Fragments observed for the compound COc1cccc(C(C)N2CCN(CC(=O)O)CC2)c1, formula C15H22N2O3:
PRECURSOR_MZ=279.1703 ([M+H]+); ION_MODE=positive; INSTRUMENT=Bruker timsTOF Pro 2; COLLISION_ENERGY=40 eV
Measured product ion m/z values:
Big peaks at m/z 105.070 [C8H9+], 135.081 [C9H11O+].
Mid-size peaks at m/z 77.038 [C6H5+], 79.054 [C6H7+], 99.092 [C5H11N2+], 103.055 [C8H7+], 120.057 [C8H8O+], 145.098 [C6H13N2O2+].
Ion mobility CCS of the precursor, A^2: 166.0
